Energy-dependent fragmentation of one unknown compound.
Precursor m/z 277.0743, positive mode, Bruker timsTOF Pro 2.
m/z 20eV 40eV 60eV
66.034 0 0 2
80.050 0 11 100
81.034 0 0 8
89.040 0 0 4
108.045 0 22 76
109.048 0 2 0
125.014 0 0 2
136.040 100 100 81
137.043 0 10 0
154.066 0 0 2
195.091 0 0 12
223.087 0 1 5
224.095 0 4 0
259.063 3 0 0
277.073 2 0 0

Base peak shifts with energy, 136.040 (C7H6NO2+) first, then 80.050 (C5H6N+) at the top of the ramp.
1. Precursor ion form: [M+H]+
2. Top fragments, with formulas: 195.091 C13H11N2+; 136.040 C7H6NO2+; 108.045 C6H6NO+; 80.050 C5H6N+
3. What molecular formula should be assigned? C14H13ClN2O2
4. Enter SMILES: Cc1cccc(NC(=O)c2ccc(C)[nH]c2=O)c1Cl
